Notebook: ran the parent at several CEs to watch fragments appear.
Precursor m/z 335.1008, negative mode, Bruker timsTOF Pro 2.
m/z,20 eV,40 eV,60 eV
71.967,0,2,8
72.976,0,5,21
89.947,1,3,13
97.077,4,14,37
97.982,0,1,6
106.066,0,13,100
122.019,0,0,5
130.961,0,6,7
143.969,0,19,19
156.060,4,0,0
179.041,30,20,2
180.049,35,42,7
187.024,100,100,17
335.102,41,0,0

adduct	[M-H]-
formula	C15H20N4OS2
smiles	Cc1ccccc1NC(=O)CSc1nnc(NCC(C)C)s1
